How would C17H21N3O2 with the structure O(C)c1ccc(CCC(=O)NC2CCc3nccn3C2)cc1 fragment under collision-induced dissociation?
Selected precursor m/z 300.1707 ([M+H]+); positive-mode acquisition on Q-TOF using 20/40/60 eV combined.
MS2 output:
ions = [(69.045, 3, "C3H5N2+"), (77.039, 4, "C6H5+"), (78.046, 3, "C6H6+"), (81.045, 5, "C4H5N2+"), (82.053, 10, "C4H6N2+"), (83.060, 2, "C4H7N2+"), (91.055, 3, "C7H7+"), (95.061, 15, "C5H7N2+"), (106.053, 7, "C6H6N2+"), (119.061, 8, "C7H7N2+"), (121.066, 37, "C8H9O+"), (121.077, 30, "C7H9N2+"), (122.074, 7), (138.104, 9, "C7H12N3+"), (139.088, 15), (300.171, 100, "C17H22N3O2+")]
